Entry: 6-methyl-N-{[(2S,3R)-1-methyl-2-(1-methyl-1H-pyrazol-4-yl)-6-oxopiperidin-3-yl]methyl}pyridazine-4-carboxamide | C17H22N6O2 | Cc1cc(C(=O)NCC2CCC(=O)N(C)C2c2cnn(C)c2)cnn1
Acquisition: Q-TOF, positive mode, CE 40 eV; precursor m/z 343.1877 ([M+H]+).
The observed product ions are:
94.053 4
95.061 5
106.065 6
108.082 2
117.058 2
121.077 16
133.077 100
135.093 3
147.092 15
148.101 3
149.107 16
150.066 10
163.087 8
175.088 15
194.130 5
206.130 11
CCS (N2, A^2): 185.1
